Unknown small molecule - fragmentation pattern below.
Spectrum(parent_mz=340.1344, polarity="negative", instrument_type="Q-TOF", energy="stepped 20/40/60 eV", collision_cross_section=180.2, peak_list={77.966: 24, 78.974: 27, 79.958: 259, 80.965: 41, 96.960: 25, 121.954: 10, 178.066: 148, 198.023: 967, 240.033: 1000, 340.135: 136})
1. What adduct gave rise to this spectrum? [M-H]-
2. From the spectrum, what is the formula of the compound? C15H23N3O4S
3. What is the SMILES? Cc1ccc(C(CC(=O)O)NS(=O)(=O)N2CCN(C)CC2)cc1
4. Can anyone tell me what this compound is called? 3-(4-methylphenyl)-3-{[(4-methylpiperazin-1-yl)sulfonyl]amino}propanoic acid
